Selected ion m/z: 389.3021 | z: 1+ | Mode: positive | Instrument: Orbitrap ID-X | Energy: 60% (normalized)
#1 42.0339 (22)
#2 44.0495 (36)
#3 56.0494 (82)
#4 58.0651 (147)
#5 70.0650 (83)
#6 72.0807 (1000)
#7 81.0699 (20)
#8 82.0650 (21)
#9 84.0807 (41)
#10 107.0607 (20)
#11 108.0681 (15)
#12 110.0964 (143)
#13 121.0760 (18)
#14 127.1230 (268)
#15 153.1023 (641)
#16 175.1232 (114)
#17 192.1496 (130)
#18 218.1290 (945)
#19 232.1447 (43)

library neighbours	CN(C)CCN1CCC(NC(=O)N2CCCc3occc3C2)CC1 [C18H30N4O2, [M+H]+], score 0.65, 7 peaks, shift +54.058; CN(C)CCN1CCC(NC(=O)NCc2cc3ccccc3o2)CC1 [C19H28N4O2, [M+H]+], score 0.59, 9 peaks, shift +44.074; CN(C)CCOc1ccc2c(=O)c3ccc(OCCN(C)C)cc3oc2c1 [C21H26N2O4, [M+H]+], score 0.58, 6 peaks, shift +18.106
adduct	[M+H]+
candidate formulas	C21H44N2S2 (+0.6 ppm), C21H36N6O (-0.6 ppm), C23H39F3O (-1.2 ppm), C23H45ClS (+4.6 ppm); 9 CHNOPSFCl formulas within 5 ppm
formula	C21H36N6O
fragments	218.1290 C12H16N3O+, 153.1023 C8H13N2O+, 127.1230 C7H15N2+, 72.0807 C4H10N+, 58.0651 C3H8N+
diagnostic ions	84.0807 = tetrahydropyridinium (piperidine type), 58.0651 = dimethyliminium
groups	tertiary amine, urea, pyridine, piperidine
smiles	CN(C)CCN1CCC(NC(=O)NCC2CCN(c3ccncc3)CC2)CC1
